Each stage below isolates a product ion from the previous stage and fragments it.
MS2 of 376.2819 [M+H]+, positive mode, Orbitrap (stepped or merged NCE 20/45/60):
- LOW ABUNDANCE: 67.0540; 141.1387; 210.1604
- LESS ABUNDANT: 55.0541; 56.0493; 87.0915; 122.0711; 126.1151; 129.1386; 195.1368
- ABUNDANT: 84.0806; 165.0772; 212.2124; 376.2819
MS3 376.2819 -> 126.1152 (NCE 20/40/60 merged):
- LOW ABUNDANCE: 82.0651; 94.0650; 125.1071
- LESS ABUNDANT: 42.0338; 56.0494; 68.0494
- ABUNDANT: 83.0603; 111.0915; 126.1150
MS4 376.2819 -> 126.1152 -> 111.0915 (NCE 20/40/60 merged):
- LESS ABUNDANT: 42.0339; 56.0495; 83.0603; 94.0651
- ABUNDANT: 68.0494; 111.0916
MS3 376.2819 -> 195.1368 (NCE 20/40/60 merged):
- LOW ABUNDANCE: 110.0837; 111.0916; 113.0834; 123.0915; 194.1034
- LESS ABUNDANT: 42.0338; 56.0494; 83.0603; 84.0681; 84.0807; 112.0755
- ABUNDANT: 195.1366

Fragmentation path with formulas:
C19H34N7O+ -(C12H20N5O)-> C7H14N2+ -(CH3)-> C6H11N2+
C19H34N7O+ -(C9H17N4)-> C10H17N3O+
Question: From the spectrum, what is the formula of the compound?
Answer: C19H33N7O
Question: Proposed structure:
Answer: CC(C)N1CCN(C2CCN(C(=O)NC3CCc4ncnn4C3)CC2)CC1
